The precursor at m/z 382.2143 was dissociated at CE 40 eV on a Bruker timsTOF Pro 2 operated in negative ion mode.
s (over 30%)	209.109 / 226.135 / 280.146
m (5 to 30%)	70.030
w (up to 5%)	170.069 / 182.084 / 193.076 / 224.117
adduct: [M-H]-
neutral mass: 383.2209
formula: C22H29N3O3
smiles: O=C(CCOC1CCOCC1)N1CCCCC1c1nc(-c2ccccc2)c[nH]1
